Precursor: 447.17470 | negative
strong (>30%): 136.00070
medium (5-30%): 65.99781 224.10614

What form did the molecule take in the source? [M-H]-. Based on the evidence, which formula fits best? C26H28N2O3S. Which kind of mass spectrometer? Orbitrap ID-X. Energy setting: 60% (normalized).
